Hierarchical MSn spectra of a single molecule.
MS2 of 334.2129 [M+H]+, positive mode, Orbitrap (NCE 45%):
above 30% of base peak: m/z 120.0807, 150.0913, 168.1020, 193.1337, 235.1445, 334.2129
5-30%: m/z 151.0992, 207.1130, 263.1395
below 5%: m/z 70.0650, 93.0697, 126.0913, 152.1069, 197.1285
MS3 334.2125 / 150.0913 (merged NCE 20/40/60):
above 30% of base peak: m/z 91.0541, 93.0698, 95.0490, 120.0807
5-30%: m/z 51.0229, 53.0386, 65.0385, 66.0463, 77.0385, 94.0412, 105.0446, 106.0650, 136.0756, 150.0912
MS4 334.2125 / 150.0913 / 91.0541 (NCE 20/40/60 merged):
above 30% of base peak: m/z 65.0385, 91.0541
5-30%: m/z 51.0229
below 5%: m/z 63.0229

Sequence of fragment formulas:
C18H28N3O3+, minus C9H16N2O2 gives C9H12NO+, minus C2H5NO gives C7H7+
1. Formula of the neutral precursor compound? C18H27N3O3
2. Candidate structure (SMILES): COc1c(C)cnc(CN2CCOC(C(=O)N3CCCC3)C2)c1C
